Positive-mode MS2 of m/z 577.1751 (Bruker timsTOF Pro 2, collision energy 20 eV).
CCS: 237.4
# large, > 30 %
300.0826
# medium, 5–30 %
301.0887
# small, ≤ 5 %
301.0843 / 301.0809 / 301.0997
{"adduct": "[2M+Na]+", "formula": "C12H14F3NO3"}
